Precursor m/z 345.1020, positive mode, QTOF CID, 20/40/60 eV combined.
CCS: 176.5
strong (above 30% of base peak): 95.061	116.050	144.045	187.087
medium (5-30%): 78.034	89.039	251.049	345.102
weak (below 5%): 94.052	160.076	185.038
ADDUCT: [M+H]+
NEUTRAL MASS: 344.0943
FORMULA: C16H16N4O3S
RDBE: 11
GROUPS: amide, aniline nitrogen, nitrile, sulfonamide, benzene ring, pyridine
SMILES: C(CS(=O)(=O)Nc1ccccn1)NC(=O)c1cccc(CC#N)c1
